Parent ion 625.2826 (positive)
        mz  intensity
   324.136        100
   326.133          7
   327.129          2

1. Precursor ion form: [2M+Na]+
2. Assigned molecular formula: C13H23N3O3S
3. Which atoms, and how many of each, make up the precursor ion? C26H46N6NaO6S2+
4. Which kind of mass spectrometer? Bruker timsTOF Pro 2
5. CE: 20 eV
6. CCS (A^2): 240.6
